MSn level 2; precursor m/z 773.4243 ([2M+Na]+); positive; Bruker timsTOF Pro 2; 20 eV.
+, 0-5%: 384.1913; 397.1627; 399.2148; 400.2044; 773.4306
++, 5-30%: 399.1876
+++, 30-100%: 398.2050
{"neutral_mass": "375.2158", "formula": "C20H29N3O4", "precursor_ion": "C40H58N6NaO8+", "fragments": "398.2050 C20H29N3NaO4+"}
